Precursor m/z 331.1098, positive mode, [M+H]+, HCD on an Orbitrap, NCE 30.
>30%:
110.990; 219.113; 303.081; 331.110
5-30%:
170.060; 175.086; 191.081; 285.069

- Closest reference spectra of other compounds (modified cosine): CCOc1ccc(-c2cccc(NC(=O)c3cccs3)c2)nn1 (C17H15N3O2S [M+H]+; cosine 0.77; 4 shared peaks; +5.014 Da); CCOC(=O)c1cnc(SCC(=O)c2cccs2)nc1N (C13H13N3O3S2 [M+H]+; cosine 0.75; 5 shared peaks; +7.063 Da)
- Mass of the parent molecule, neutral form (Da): 330.1038
- Provide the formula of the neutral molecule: C17H18N2O3S
- Mass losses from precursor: C2H4 (ethylene) to 303.081, C2H6O (ethanol) to 285.069
- Any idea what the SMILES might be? CCOC(=O)Nc1ccc2c(c1)CCCN2C(=O)c1cccs1
